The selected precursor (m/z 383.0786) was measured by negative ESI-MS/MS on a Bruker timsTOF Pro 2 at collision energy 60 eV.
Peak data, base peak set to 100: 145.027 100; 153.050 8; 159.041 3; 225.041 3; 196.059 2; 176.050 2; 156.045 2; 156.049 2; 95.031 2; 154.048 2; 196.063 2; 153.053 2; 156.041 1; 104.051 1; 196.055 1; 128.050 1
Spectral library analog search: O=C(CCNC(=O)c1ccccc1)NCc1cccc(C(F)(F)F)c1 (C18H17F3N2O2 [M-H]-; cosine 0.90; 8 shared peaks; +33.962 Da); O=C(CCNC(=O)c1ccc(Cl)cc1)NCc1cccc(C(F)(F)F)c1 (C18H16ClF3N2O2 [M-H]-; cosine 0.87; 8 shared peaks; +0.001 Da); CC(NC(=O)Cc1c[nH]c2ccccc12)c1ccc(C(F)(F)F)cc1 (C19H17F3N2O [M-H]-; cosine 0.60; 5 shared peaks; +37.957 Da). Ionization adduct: [M-H]-. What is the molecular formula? C18H16ClF3N2O2. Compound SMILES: O=C(CCNC(=O)c1ccccc1Cl)NCc1cccc(C(F)(F)F)c1. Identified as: 3-[(2-chlorophenyl)formamido]-N-{[3-(trifluoromethyl)phenyl]methyl}propanamide.
